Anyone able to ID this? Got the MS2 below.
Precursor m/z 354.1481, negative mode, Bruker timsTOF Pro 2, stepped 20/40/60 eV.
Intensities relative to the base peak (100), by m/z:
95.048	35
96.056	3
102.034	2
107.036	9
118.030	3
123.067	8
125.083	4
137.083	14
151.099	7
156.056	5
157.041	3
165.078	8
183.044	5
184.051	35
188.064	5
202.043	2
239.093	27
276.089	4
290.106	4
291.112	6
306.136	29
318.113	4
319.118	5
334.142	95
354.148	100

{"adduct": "[M-H]-", "fragments": "334.142 C17H16N7O-; 239.093 C13H11N4O-; 184.051 C10H6N3O-", "formula": "C17H18FN7O", "name": "N-[3-(2-fluorophenyl)-1H-pyrazol-4-yl]-3,7-dimethyl-5H,6H,7H,8H-[1,2,4]triazolo[4,3-a]pyrazine-6-carboxamide", "smiles": "Cc1nnc2n1CC(C(=O)Nc1c[nH]nc1-c1ccccc1F)N(C)C2"}
